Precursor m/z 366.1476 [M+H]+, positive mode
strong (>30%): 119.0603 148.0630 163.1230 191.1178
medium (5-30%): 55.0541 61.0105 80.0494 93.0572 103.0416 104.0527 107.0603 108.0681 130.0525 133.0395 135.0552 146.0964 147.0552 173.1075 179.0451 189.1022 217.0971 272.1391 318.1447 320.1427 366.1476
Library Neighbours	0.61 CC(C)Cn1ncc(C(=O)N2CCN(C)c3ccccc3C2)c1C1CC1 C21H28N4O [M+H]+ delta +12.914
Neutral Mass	365.1409
Formula	C17H23N3O4S
Fragments	191.1178 C11H15N2O+; 163.1230 C10H15N2+; 148.0630 C8H8N2O+
Groups	carboxylic acid, lactam, urea, thioether, benzene ring
Smiles	N1C(=O)C(C(C)C)N(C(=O)NC(CCSC)C(=O)O)c2ccccc21
Instrument	Orbitrap ID-X, MSn scans merged into one pseudo-MS2
Collision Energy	merged NCE 15/20/40/60
